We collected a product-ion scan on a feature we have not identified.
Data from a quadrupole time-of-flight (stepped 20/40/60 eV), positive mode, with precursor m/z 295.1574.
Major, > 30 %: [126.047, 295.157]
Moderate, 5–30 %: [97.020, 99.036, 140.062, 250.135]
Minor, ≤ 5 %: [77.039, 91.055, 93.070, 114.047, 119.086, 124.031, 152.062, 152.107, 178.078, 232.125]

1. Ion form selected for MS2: [M+H]+
2. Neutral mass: 294.1492
3. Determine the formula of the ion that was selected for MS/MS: C14H20FN4O2+
4. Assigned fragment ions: 250.135 C13H17FN3O+, 140.062 C6H7FN3+, 126.047 C5H5FN3+, 99.036 C4H4FN2+, 97.020 C4H2FN2+
5. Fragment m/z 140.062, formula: C6H7FN3+
6. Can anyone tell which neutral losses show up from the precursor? CH3NO (formamide (or NH3 + CO)) to 250.135
7. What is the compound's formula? C14H19FN4O2
8. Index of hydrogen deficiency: 7
9. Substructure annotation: amide; aniline nitrogen; piperidine; pyrimidine; aryl fluoride
10. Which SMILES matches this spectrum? NC(=O)C1CCC(C2CCN(c3ncc(F)cn3)CC2)O1
